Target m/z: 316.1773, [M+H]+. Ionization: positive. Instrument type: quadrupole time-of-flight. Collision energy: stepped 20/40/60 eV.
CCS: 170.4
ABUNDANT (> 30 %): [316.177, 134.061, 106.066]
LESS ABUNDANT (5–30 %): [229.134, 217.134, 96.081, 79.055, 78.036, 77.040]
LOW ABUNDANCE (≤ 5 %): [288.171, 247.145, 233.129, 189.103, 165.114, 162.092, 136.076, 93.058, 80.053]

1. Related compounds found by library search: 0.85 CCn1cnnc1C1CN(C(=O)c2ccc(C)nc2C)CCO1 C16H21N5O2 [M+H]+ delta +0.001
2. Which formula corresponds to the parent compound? C16H21N5O2
3. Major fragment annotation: 134.061 C8H8NO+, 106.066 C7H8N+, 77.040 C6H5+
4. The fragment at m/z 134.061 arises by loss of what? C8H14N4O
5. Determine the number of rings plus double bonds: 9
6. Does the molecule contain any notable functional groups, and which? amide, alcohol, pyridine, piperidine
7. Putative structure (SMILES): CCc1cncc(C(=O)N2CCCC(O)(Cn3ccnn3)C2)c1
8. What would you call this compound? 1-(5-ethylpyridine-3-carbonyl)-3-[(1H-1,2,3-triazol-1-yl)methyl]piperidin-3-ol
